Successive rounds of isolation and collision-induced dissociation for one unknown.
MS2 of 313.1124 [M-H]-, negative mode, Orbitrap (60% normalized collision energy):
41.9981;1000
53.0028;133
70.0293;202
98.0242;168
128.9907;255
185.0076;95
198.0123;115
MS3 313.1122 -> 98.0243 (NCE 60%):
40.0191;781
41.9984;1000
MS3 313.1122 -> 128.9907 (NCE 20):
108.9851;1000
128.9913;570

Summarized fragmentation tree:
C15H19ClFN2O2- -(C11H15ClFN)-> C4H4NO2-
C15H19ClFN2O2- -(C9H16N2O2)-> C6H3ClF-
1. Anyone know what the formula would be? C15H20ClFN2O2
2. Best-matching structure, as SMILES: O=C(NC(CO)CN1CCCCC1)c1cc(F)cc(Cl)c1
